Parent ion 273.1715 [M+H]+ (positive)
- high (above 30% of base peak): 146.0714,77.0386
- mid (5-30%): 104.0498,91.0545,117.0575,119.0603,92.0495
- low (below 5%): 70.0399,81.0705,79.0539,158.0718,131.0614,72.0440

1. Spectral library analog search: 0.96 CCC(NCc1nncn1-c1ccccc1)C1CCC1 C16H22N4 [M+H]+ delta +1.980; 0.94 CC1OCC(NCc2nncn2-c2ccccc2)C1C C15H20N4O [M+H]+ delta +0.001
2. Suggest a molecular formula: C15H20N4O
3. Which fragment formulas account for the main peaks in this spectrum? 146.0714 C8H8N3+; 92.0495 C6H6N+; 77.0386 C6H5+
4. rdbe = 8
5. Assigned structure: CC1(C)CC(NCc2nncn2-c2ccccc2)CO1
6. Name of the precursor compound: 5,5-dimethyl-N-[(4-phenyl-4H-1,2,4-triazol-3-yl)methyl]oxolan-3-amine
7. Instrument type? Bruker timsTOF Pro 2
8. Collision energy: 60 eV
9. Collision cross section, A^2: 163.2
